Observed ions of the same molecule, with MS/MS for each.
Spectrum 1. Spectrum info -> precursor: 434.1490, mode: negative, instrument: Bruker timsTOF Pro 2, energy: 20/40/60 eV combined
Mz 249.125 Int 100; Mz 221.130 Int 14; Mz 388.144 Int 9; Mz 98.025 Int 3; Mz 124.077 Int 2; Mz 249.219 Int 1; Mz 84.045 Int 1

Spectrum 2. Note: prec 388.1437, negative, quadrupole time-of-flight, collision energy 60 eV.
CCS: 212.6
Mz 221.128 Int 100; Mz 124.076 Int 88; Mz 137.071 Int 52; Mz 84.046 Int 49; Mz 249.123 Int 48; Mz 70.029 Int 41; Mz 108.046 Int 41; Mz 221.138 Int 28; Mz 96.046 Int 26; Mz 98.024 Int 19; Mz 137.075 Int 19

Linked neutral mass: 389.1508 from 434.1490 as [M+HCOO]-, 389.1510 from 388.1437 as [M-H]-
1. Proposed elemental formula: C20H24ClN3O3
2. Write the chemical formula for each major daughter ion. from the [M-H]- precursor, 249.123 C13H17N2O3-, 221.128 C12H17N2O2-, 137.071 C7H9N2O-, 124.076 C7H10NO-, 84.046 C4H6NO-
3. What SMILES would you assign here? O=C(NC1CCN(C(=O)C2CC2)CC1)C1CC(=O)N(c2cccc(Cl)c2)C1
